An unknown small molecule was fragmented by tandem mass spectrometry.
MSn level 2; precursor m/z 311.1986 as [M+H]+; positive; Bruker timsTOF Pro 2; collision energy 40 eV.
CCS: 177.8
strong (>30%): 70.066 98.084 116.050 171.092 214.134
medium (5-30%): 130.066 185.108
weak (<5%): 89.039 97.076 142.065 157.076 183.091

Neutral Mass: 310.1906
Precursor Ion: C17H23N6+
Formula: C17H22N6
Rdbe: 10
Smiles: n1(C)c(C)nnc1CN1CCN(Cc2ccc(C#N)cc2)CC1
